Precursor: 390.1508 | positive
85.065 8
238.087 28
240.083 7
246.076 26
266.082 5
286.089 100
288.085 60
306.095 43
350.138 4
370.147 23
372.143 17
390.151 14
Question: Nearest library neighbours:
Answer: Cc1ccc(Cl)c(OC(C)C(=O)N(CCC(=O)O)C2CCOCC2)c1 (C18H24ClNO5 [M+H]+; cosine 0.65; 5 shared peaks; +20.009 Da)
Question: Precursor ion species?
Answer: [M+H]+
Question: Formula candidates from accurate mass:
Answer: C17H28NO5PS (+2.4 ppm), C18H22F3NO5 (-3.8 ppm), C10H25Cl2N9O3 (-5.7 ppm); 106 CHNOPSFCl formulas within 10 ppm
Question: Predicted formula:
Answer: C18H22F3NO5
Question: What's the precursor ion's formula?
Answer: C18H23F3NO5+
Question: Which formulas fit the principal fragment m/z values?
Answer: 306.095 C13H15F3NO4+, 288.085 C13H13F3NO3+, 286.089 C13H14F2NO4+
Question: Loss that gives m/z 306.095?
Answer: C5H8O
Question: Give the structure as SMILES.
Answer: CC(Oc1ccccc1C(F)(F)F)C(=O)N(CCC(=O)O)C1CCOCC1
Question: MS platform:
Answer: Bruker timsTOF Pro 2
Question: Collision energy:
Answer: 20 eV
Question: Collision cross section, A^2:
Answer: 181.8
